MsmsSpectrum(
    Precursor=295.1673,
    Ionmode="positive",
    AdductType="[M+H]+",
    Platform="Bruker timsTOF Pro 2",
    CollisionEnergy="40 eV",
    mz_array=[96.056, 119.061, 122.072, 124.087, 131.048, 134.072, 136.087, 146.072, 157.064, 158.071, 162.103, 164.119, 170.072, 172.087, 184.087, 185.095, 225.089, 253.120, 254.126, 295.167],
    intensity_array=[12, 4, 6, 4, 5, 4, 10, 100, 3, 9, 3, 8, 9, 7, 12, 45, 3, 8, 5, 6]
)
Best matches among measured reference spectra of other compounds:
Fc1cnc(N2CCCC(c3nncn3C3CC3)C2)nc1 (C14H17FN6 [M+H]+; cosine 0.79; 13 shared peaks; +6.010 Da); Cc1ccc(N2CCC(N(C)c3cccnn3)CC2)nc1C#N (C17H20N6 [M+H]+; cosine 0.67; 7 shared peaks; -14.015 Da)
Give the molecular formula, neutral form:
C16H18N6
Which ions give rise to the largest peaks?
185.095 C11H11N3+; 146.072 C8H8N3+; 96.056 C4H6N3+
Annotated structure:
N#Cc1ccc(N2CCCC(c3nncn3C3CC3)C2)cn1
